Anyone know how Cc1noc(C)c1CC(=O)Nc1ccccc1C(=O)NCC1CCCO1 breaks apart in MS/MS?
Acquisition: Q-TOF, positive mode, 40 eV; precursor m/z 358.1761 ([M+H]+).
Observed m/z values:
strong (>30%): 85.065 102.092 110.061 120.045 187.087 257.093
medium (5-30%): 68.050 84.081 130.066 132.045 185.072 188.071 198.055 215.082
weak (<5%): 67.055 229.099
Collision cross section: 180.5
